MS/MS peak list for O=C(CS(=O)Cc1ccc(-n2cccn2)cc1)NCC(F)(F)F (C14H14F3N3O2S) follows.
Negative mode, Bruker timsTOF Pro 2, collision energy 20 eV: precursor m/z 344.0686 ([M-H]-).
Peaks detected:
120.027 100
140.033 50
294.087 40
201.049 36
203.029 27
100.020 8
80.015 7
254.073 4
186.991 3
